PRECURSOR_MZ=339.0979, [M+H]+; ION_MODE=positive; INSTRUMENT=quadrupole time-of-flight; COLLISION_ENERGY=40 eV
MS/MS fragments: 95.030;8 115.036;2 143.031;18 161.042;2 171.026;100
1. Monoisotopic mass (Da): 338.0901
2. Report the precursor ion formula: C16H17F2N2O2S+
3. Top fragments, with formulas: 143.031 C7H5F2O+
4. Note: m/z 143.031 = C7H5F2O+
5. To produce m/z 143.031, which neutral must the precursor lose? C9H12N2OS
6. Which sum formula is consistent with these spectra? C16H16F2N2O2S
7. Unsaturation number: 9
8. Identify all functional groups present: amide, benzene ring, piperidine, thiazole
9. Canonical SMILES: O=C(c1cccc(OC(F)F)c1)N1CCC(c2nccs2)CC1
